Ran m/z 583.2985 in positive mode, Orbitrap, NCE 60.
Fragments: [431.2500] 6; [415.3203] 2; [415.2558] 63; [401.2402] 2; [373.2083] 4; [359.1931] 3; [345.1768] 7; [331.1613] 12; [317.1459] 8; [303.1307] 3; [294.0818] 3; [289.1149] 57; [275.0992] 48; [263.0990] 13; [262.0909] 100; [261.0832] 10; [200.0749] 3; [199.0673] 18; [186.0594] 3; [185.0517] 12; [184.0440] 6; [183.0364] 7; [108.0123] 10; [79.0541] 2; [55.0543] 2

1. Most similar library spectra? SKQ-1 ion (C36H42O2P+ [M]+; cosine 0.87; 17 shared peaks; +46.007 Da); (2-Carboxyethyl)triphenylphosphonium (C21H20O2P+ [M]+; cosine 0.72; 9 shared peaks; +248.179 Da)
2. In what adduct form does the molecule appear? [M]+
3. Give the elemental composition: C37H44O4P+
4. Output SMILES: COc1cc(C(=O)OCCCCCCCCCCC[P+](c2ccccc2)(c2ccccc2)c2ccccc2)ccc1O
